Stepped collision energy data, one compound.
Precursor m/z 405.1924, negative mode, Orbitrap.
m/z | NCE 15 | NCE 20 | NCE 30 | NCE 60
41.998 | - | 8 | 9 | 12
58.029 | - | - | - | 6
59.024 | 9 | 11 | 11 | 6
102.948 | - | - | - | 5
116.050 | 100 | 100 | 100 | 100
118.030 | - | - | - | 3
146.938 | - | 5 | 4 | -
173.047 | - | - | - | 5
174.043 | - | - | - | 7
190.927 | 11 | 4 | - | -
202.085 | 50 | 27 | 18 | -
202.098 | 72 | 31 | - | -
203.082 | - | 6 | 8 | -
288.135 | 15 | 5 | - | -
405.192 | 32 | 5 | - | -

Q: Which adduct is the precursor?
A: [M-H]-
Q: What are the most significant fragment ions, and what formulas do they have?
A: 288.135 C15H18N3O3-; 202.098 C11H12N3O-; 116.050 C8H6N-; 59.024 CH3N2O-; 41.998 CNO-
Q: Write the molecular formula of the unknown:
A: C23H26N4O3
Q: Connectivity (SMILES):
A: CCOc1ccc(N2CC(NC(=O)NCCn3ccc4ccccc43)CC2=O)cc1
